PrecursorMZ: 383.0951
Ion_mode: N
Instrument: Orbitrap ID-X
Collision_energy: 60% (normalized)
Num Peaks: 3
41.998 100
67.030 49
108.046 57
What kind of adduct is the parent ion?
[M+Cl]-
Which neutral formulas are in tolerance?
C16H20N4O3S (+0.3 ppm), C9H26ClN6O2PS (-2.0 ppm), C11H21ClN8OS (+2.7 ppm), C9H23ClFN6O3P (+4.4 ppm), C13H18F6N2O2 (-4.4 ppm); 44 CHNOPSFCl formulas within 5 ppm
What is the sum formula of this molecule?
C16H20N4O3S
Class-specific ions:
41.998 = cyanate
Hydrogen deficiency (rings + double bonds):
9
Proposed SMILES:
CC(Cc1ccsc1)NC(=O)NCc1cn(C2CC2)c(=O)[nH]c1=O
